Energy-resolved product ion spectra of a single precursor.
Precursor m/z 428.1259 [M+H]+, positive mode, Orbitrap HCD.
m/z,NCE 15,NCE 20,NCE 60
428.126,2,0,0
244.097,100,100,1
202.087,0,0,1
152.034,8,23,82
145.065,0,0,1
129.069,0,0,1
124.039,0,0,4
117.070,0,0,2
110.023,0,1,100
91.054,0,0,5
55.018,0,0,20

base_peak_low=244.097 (C14H14NO3+); base_peak_high=110.023 (C5H4NO2+)
Fragments: 244.097 C14H14NO3+, 152.034 C7H6NO3+, 110.023 C5H4NO2+, 55.018 C3H3O+
Formula: C23H22ClNO5
Smiles: CC(OC(=O)CCN1C(=O)C2C3C=CC(C4CC34)C2C1=O)C(=O)c1cccc(Cl)c1
Name: 1-(3-chlorophenyl)-1-oxopropan-2-yl 3-(1,3-dioxooctahydro-4,6-ethenocyclopropa[f]isoindol-2(1H)-yl)propanoate
